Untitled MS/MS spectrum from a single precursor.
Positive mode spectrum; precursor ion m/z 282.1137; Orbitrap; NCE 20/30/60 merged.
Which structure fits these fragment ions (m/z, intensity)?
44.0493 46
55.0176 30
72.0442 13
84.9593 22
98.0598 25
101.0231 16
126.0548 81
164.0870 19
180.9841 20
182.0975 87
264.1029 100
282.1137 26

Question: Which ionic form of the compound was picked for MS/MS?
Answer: [M+H]+
Question: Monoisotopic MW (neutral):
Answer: 281.1063
Question: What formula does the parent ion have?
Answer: C14H17FNO4+
Question: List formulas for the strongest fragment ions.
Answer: 264.1029 C14H15FNO3+, 182.0975 C10H13FNO+, 126.0548 C6H8NO2+
Question: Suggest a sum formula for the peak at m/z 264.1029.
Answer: C14H15FNO3+
Question: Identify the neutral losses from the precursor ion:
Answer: H2O (water) to 264.1029
Question: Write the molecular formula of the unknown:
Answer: C14H16FNO4
Question: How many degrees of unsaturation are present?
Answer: 7
Question: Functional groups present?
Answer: carboxylic acid, amide, benzene ring, morpholine, aryl fluoride
Question: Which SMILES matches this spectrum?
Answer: O=C(O)CCC(=O)N1CCOC(c2ccc(F)cc2)C1
